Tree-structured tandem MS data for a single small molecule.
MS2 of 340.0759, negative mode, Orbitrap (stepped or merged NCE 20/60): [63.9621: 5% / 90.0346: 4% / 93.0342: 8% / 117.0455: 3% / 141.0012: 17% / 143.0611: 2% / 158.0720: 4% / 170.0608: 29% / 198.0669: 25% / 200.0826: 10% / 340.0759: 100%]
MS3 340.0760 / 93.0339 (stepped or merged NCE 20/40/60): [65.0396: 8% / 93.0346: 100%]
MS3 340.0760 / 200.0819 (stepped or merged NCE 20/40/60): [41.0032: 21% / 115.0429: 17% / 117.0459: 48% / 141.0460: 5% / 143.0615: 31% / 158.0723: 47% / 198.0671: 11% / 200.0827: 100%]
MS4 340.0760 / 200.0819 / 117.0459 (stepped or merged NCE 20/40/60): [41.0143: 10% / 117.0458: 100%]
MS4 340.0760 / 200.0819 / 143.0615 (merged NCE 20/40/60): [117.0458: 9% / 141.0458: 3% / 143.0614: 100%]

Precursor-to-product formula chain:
C17H14N3O3S-, minus C6H4O2S gives C11H10N3O-, minus C2H3NO gives C9H7N2-
ADDUCT: [M-H]-
FORMULA: C17H15N3O3S
SMILES: Cn1nc(-c2ccccc2NS(=O)(=O)c2ccccc2)ccc1=O
